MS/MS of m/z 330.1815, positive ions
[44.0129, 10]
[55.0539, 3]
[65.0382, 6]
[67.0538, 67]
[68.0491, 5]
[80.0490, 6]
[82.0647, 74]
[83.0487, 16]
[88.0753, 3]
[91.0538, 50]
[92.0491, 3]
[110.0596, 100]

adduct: [M+H]+
neutral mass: 329.1739
formula: C18H23N3O3
fragments: 110.0596 C6H8NO+; 82.0647 C5H8N+; 67.0538 C5H7+
smiles: O=C(NCc1ccccc1)NCC(c1ccco1)N1CCOCC1
instrument: Orbitrap ID-X
collision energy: 60% (normalized)
